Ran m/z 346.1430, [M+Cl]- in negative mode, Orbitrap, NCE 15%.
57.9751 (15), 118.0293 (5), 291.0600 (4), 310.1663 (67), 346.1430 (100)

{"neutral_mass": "311.1746", "candidate_formulas": "C14H27F2NO2S (+1.7 ppm), C17H21N5O (-3.3 ppm), C10H26N5O4P (+4.4 ppm); 10 CHNOPSFCl formulas within 5 ppm", "formula": "C17H21N5O", "neutral_losses": "ClH (hydrogen chloride) to 310.1663", "smiles": "CC(C)C(Cn1ccnn1)NC(=O)Cn1ccc2ccccc21"}
